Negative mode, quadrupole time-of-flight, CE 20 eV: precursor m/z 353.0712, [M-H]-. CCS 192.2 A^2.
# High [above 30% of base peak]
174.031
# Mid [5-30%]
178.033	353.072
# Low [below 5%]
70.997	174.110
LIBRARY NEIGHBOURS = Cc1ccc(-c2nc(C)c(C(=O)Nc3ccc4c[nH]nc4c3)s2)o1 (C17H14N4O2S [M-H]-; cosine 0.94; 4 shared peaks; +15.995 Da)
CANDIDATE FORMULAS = C17H14N4O3S (-0.5 ppm), C10H16F5N2O4P (+4.8 ppm), C9H18F4N4O2S2 (-6.4 ppm), C11H22ClF3N2OS2 (-8.3 ppm), C9H16Cl2F4N6 (+9.9 ppm); 125 CHNOPSFCl formulas within 10 ppm
FORMULA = C17H14N4O3S
FRAGMENTS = 178.033 C9H8NOS-; 174.031 C8H4N3O2-
SMILES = Cc1ccc(-c2nc(C)c(C(=O)Nc3ccc4[nH]c(=O)[nH]c4c3)s2)o1
